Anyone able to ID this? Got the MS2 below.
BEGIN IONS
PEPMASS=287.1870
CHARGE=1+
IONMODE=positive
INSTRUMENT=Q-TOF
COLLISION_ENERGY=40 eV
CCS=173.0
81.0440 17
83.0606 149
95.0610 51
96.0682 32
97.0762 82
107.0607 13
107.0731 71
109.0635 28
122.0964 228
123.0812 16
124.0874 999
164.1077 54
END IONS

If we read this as [M+H]+, the neutral should be 287.1870 - 1.0073 = 286.1797 Da.
10 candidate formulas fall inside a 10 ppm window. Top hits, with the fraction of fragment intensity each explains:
C16H22N4O +1.3 ppm, 100%
C13H23FN4O2 -2.7 ppm, 100%
C14H27N2O2P -4.5 ppm, 100%
Fragment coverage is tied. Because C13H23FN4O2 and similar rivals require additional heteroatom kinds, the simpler C16H22N4O is chosen (+1.3 ppm; RDBE 8).
With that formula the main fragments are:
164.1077 C10H14NO+, loss of C6H9N3
124.0874 C6H10N3+, loss of C10H13NO
122.0964 C8H12N+, loss of C8H11N3O
107.0731 C7H9N+, loss of C9H14N3O
95.0610 C5H7N2+, loss of C11H16N2O
83.0606 C4H7N2+, loss of C12H16N2O
Our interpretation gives N-(2,3-dimethylphenyl)-3-[(1-methyl-1H-pyrazol-4-yl)amino]butanamide (C16H22N4O): Cc1cccc(NC(=O)CC(C)Nc2cnn(C)c2)c1C
